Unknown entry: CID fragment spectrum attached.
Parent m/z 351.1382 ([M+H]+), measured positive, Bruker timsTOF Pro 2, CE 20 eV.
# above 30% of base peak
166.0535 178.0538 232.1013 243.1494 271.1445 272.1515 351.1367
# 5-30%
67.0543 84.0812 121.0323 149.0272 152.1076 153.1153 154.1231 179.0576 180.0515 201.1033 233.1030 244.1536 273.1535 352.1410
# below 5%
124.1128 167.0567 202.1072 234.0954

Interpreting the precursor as [M+H]+ gives M = 351.1382 - 1.0073, i.e. 350.1309 Da.
Taking C17H22N2O4S from the 82 candidates at 10 ppm (+2.6 ppm error, RDBE 8).
Fragment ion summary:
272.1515 C16H20N2O2+, loss of CH3O2S
271.1445 C16H19N2O2+, loss of CH4O2S
243.1494 C15H19N2O+, loss of C2H4O3S
232.1013 C10H18NO3S+, loss of C7H5NO
201.1033 C12H13N2O+, loss of C5H10O3S
178.0538 C6H12NO3S+, loss of C11H11NO
166.0535 C5H12NO3S+, loss of C12H11NO
153.1153 C9H15NO+, loss of C8H8NO3S
67.0543 C5H7+, loss of C12H16N2O4S
Give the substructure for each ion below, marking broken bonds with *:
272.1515 *C(C)(C)C(=O)N1CCC(Oc2ccc(C#N)cc2)CC1
271.1445 *C(C)(C)C(=O)N1CCC(Oc2ccc(C#N)cc2)CC1
232.1013 *C1CCN(C(=O)C(C)(C)S(C)(=O)=O)CC1
201.1033 *N1CCC(Oc2ccc(C#N)cc2)CC1
The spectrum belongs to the C17H22N2O4S compound CC(C)(C(=O)N1CCC(Oc2ccc(C#N)cc2)CC1)S(C)(=O)=O.
